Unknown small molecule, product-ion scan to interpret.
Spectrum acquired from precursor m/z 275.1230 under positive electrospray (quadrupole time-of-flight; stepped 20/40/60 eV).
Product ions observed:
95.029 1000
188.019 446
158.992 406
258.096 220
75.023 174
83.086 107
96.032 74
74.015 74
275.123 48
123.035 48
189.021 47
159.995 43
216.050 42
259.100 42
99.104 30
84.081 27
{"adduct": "[M+H]+", "precursor_ion": "C12H20FN2O2S+", "formula": "C12H19FN2O2S", "smiles": "CCC(N)(CC)CNS(=O)(=O)c1ccc(F)cc1"}
